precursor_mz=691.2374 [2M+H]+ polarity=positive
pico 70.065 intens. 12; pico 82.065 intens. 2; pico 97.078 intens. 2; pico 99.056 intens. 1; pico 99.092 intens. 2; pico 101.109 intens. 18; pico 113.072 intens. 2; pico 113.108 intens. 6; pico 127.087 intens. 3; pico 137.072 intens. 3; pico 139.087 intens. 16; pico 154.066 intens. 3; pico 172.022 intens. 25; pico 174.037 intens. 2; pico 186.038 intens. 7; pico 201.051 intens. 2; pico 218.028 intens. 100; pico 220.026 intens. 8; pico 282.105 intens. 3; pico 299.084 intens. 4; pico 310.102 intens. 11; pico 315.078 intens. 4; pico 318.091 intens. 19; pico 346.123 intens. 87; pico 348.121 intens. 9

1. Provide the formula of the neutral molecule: C17H19N3O3S
2. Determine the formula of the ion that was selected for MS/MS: C34H39N6O6S2+
3. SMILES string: CNC1CCN(C(=O)CN2c3cccc4cccc(c34)S2(=O)=O)C1
4. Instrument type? Bruker timsTOF Pro 2
5. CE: 60 eV
6. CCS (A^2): 246.0
